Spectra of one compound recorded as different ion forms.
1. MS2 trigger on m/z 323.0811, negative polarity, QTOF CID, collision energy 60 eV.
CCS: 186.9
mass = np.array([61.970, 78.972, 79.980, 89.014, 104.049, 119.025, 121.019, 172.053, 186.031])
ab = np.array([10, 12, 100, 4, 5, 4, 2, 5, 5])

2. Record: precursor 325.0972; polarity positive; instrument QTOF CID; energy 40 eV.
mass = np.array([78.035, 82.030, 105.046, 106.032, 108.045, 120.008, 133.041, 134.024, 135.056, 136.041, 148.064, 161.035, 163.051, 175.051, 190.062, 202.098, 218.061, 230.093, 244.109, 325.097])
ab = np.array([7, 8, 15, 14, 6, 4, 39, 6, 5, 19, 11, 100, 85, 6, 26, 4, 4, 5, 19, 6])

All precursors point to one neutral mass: 324.0884 from 323.0811 as [M-H]-; 324.0899 from 325.0972 as [M+H]+.
FORMULA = C13H16N4O4S
FRAGMENTS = from the [M+H]+ precursor, 244.109 C13H14N3O2+, 190.062 C9H8N3O2+, 163.051 C8H7N2O2+, 161.035 C8H5N2O2+, 133.041 C7H5N2O+
SMILES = Cc1noc2ncc(C(=O)N3CCCC(S(N)(=O)=O)C3)cc12
NAME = 1-{3-methyl-[1,2]oxazolo[5,4-b]pyridine-5-carbonyl}piperidine-3-sulfonamide
